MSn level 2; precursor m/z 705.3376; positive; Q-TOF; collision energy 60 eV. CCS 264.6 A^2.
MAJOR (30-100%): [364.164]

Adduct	[2M+Na]+
Neutral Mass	341.1739
Formula	C19H23N3O3
Fragments	364.164 C19H23N3NaO3+
